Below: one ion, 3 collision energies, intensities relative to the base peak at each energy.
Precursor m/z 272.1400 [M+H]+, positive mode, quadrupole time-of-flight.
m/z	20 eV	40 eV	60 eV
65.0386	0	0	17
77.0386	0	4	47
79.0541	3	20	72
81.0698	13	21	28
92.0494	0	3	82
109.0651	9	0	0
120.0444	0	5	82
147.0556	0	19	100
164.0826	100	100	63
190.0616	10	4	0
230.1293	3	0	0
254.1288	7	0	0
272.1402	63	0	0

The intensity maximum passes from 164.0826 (C8H10N3O+) at low energy to 147.0556 (C8H7N2O+) at high energy.
Fragments: 190.0616 C9H8N3O2+, 164.0826 C8H10N3O+, 147.0556 C8H7N2O+, 92.0494 C6H6N+, 81.0698 C6H9+, 79.0541 C6H7+, 77.0386 C6H5+, 65.0386 C5H5+
Formula: C15H17N3O2
Smiles: Cc1oc2ncnc(NC(=O)C3CC3C3CC3)c2c1C
Name: N-{5,6-dimethylfuro[2,3-d]pyrimidin-4-yl}-[1,1'-bi(cyclopropane)]-2-carboxamide
